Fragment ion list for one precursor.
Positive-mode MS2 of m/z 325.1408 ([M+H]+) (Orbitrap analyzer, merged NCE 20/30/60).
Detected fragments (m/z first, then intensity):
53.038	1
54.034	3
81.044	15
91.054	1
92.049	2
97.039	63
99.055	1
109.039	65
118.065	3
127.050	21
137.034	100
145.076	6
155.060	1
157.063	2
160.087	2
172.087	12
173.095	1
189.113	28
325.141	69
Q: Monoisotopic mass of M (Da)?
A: 324.1335
Q: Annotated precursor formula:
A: C16H17N6O2+
Q: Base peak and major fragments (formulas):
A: 189.113 C10H13N4+, 172.087 C10H10N3+, 137.034 C6H5N2O2+, 109.039 C5H5N2O+, 97.039 C4H5N2O+, 81.044 C4H5N2+
Q: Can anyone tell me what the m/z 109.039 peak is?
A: C5H5N2O+
Q: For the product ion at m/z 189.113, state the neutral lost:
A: C6H4N2O2
Q: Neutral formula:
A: C16H16N6O2
Q: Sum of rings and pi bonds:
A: 12
Q: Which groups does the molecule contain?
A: amide; pyridine; pyrazole
Q: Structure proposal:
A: c1(=O)cccnn1CC(=O)NCc1cncc(-c2ccnn2C)c1
